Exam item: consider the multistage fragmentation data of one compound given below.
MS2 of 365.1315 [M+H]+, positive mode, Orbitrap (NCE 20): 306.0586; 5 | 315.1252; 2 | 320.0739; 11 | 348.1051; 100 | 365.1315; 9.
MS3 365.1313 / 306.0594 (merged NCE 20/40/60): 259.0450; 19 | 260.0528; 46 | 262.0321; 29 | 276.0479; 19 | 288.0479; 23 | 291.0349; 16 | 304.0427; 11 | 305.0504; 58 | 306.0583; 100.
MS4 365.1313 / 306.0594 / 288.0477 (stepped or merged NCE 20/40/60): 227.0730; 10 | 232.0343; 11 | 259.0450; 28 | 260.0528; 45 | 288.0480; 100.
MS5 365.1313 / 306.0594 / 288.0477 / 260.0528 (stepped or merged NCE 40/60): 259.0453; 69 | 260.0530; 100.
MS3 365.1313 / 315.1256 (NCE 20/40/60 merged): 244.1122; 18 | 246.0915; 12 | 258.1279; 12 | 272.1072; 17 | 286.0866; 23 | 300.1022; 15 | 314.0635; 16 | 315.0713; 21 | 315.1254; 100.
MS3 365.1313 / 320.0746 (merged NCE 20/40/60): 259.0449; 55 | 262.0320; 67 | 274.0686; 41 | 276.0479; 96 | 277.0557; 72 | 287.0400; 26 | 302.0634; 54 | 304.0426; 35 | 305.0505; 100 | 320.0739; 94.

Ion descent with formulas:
C21H21N2O2S+, minus C3H9N gives C18H12NO2S+, minus H2O gives C18H10NOS+, minus CO gives C17H10NS+
C21H21N2O2S+, minus C2H7N gives C19H14NO2S+
- Anyone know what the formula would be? C21H20N2O2S
- Please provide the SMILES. Cc1cc(O)c(-c2ccc(C(C)CN)cc2)c2c1[nH]c(=O)c1sccc12
